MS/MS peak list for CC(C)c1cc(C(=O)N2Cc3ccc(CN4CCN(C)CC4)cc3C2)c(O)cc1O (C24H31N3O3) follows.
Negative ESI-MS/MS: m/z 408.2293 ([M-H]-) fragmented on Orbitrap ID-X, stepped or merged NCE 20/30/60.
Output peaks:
strong (>30%): 133.0657 [C9H9O-] 177.0555 [C10H9O3-] 195.0659 408.2276 [C24H30N3O3-]
medium (5-30%): 83.0499 [C5H7O-]
weak (<5%): 149.0608 [C9H9O2-] 49.0080 109.0657 [C7H9O-]
